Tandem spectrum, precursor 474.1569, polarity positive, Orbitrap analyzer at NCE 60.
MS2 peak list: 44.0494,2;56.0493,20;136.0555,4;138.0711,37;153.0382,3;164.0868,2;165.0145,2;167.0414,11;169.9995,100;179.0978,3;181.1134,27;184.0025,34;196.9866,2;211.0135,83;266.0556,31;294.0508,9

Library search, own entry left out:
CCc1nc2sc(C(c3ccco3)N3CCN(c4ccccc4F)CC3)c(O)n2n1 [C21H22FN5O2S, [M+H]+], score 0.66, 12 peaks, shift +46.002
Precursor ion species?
[M+H]+
Monoisotopic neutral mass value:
473.1497
Possible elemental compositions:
C23H22F3N5OS (-0.2 ppm), C14H31ClF2N3O8P (-1.9 ppm), C21H27F3N3O2PS (-3.7 ppm), C15H30ClF2NO11 (+4.4 ppm), C19H33ClFNO5S2 (+5.0 ppm); 144 CHNOPSFCl formulas within 5 ppm
Based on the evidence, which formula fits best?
C23H22F3N5OS
Rings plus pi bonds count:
14
Structure, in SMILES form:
CCc1nc2sc(C(c3ccc(F)c(F)c3)N3CCN(c4ccc(F)cc4)CC3)c(O)n2n1
